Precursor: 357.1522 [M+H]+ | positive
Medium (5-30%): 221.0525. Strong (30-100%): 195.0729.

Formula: C19H18F2N4O
Precursor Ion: C19H19F2N4O+
Fragments: 221.0525 C11H7F2N2O+; 195.0729 C10H9F2N2+
Rdbe: 12
Class: Organoheterocyclic compounds > Quinolines and derivatives > Haloquinolines
Smiles: Cc1cc(NC(=O)Nc2ccc(N(C)C)cc2)c2cc(F)cc(F)c2n1
Instrument: Orbitrap ID-X
Collision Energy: NCE 60%
